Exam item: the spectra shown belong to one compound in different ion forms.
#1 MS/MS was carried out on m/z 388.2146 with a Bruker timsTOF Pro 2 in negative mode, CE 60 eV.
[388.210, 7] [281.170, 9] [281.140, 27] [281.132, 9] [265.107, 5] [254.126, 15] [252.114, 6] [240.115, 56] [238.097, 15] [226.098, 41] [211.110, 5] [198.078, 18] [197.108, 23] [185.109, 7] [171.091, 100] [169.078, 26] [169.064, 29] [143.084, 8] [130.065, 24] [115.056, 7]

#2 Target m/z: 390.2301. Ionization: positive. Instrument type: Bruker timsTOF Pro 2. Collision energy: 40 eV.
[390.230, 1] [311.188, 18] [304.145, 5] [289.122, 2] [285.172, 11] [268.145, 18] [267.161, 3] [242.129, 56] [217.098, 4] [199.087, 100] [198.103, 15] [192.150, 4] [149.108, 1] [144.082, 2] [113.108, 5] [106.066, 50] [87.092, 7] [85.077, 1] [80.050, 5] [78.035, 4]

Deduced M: 389.2219 from 388.2146 as [M-H]-, 389.2228 from 390.2301 as [M+H]+.
formula: C23H27N5O
fragments: from the [M+H]+ precursor, 311.188 C18H23N4O+, 268.145 C16H18N3O+, 242.129 C14H16N3O+, 199.087 C12H11N2O+, 106.066 C7H8N+
smiles: Cc1ccc(-c2cc(C(=O)N3CCN(C(C)c4ccccn4)CC3)[nH]n2)cc1C
name: 1-[3-(3,4-dimethylphenyl)-1H-pyrazole-5-carbonyl]-4-[1-(pyridin-2-yl)ethyl]piperazine
